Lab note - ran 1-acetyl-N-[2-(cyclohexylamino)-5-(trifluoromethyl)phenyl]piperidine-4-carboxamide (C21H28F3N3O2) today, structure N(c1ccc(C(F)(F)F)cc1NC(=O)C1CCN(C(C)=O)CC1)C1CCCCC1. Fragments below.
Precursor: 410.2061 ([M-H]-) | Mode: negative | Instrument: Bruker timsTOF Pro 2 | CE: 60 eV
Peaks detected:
strong (>30%): 174.042 [C7H5F3N2-] 201.028 [C8H4F3N2O-] 155.043
medium (5-30%): 217.115 [C13H14FN2-] 181.022 [C8H3F2N2O-] 175.049 [C7H6F3N2-] 257.127 [C13H16F3N2-] 255.112 [C13H14F3N2-] 268.106 [C13H13F3N3-] 174.059 197.109 185.034 [C8H4F3N2-] 154.034
weak (<5%): 237.067 308.105 [C15H13F3N3O-] 192.051 [C10H6F2N2-]
Ion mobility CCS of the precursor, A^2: 203.4
